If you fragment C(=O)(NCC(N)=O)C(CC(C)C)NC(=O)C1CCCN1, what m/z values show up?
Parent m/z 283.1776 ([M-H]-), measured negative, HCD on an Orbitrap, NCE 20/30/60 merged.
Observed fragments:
mz | 41.9981 | 73.0402 | 113.0716 | 151.0872 | 168.1137 | 186.1242 | 209.1288 | 226.1562 | 238.1552 | 265.1659 | 283.1765
abundance | 20 | 13 | 8 | 15 | 5 | 10 | 11 | 2 | 3 | 45 | 100
annotation | CNO- | C2H5N2O- | C5H9N2O- | C8H11N2O- | C8H14N3O- | C8H16N3O2- | C11H17N2O2- | C11H20N3O2- | C12H20N3O2- | C13H21N4O2- | C13H23N4O3-
